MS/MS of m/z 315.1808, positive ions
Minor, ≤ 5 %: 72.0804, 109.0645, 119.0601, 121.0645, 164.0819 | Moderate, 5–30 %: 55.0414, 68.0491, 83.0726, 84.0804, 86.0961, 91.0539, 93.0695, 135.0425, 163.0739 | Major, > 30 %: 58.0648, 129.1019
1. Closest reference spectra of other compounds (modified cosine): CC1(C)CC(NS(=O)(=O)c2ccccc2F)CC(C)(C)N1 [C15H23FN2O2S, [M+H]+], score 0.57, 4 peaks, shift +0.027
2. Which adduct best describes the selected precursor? [M+H]+
3. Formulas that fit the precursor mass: C17H22N4O2 (-2.4 ppm), C10H19FN10O (+2.5 ppm), C9H24ClFN8O (-3.3 ppm), C11H27ClN4O4 (+4.6 ppm); 15 CHNOPSFCl formulas within 5 ppm
4. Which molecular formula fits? C17H22N4O2
5. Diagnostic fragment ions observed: 58.0648 = dimethyliminium
6. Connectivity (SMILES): Cc1ccc(OCc2nc(C#N)c(NCCCN(C)C)o2)cc1
7. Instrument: Orbitrap ID-X
8. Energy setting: NCE 60
